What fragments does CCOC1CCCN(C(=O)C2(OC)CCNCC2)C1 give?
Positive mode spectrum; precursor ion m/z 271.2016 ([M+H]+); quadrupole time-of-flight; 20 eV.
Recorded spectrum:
Dominant (> 30 %): m/z 271.202 [C14H27N2O3+]; 142.123 [C8H16NO+]; 130.123 [C7H16NO+]
Intermediate (5–30 %): m/z 114.092 [C6H12NO+]; 85.065 [C5H9O+]; 84.081 [C5H10N+]
Minor (≤ 5 %): m/z 239.176 [C13H23N2O2+]; 210.149 [C12H20NO2+]; 110.060 [C6H8NO+]
